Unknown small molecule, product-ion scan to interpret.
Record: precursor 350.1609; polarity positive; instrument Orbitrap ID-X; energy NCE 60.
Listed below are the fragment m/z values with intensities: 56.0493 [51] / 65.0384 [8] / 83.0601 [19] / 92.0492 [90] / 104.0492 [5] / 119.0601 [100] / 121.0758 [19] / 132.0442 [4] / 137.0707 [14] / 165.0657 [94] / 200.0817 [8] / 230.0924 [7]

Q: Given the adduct [M+H]+, what is the neutral mass? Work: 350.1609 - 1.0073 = 349.1536 Da.
Formula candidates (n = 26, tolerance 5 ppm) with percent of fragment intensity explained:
C19H19N5O2 -0.7 ppm, 100%
C10H21FN9O2P -1.0 ppm, 100%
C11H23N7O4S +1.1 ppm, 97%
C11H21ClFN9O -1.5 ppm, 97%
C16H20FN5O3 -4.0 ppm, 100%
Parsimony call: C19H19N5O2 (-0.7 ppm, RDBE 13) beats C16H20FN5O3, which covers the fragments equally but needs more heteroatom kinds.
Fragment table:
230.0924 C12H12N3O2+, loss of C7H8N2
200.0817 C11H10N3O+, loss of C8H10N2O
121.0758 C7H9N2+, loss of C12H11N3O2
119.0601 C7H7N2+, loss of C12H13N3O2
83.0601 C4H7N2+, loss of C15H13N3O2
What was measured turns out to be Cc1c(NC(=O)c2cc3c(nn2)CCC3)c(=O)n(-c2ccccc2)n1C, i.e. C19H19N5O2.
